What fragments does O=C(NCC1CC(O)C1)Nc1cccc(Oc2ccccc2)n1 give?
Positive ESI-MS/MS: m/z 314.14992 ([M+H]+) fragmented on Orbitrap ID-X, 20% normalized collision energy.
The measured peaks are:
67.05414 <5>(C5H7+)  84.08067 <3>(C5H10N+)  102.09124 <18>(C5H12NO+)  187.08653 <70>(C11H11N2O+)  213.06580 <85>(C12H9N2O2+)  230.09244 <4>(C12H12N3O2+)  296.13977 <2>(C17H18N3O2+)  314.14969 <100>(C17H20N3O3+)
